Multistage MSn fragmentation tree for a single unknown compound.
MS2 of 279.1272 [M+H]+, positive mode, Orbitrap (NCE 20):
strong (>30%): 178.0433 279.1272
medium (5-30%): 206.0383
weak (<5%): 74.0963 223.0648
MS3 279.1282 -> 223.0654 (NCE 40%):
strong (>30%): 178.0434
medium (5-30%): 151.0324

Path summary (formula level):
C13H19N4OS+ -(C4H8)-> C9H11N4OS+
Formula: C13H18N4OS
Smiles: CC(Nc1ncnc2ccsc12)C(=O)NC(C)(C)C
